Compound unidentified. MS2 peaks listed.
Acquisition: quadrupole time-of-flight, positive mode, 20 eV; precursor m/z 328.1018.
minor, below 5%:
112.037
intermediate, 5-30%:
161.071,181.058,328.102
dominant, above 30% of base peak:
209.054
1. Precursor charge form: [M+H]+
2. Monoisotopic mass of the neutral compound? 327.0943
3. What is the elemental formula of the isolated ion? C13H13F3N5O2+
4. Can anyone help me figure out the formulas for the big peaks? 112.037 C3H5F3N+
5. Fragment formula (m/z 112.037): C3H5F3N+
6. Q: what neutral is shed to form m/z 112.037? C10H8N4O2
7. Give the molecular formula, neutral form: C13H12F3N5O2
8. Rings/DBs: 9
9. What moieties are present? lactam; benzene ring; trifluoromethyl
10. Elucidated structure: O=C1C(n2nnn(-c3ccccc3)c2=O)CCN1CC(F)(F)F
